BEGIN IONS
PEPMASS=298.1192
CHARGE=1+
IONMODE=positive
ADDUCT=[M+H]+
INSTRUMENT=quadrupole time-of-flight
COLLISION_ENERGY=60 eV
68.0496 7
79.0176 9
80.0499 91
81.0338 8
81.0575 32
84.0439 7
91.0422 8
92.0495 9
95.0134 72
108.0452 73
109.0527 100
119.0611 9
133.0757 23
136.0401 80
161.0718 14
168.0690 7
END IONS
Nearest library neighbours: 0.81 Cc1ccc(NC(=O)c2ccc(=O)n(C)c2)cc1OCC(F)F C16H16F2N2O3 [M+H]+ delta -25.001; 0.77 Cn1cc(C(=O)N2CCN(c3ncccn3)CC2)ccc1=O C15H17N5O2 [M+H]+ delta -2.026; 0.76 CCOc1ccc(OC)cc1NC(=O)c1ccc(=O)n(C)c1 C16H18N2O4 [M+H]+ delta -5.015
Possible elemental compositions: C10H21Cl2N5O (-1.3 ppm), C13H16FN3O4 (-1.9 ppm), C16H15N3O3 (+2.0 ppm), C15H20ClNO3 (-4.2 ppm), C9H20FN5OS2 (+8.7 ppm); 32 CHNOPSFCl formulas within 10 ppm
Elemental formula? C16H15N3O3
Deduce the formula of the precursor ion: C16H16N3O3+
Any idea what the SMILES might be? c1(C(=O)N2CC(=O)N(C)c3ccccc32)ccc(=O)n(C)c1
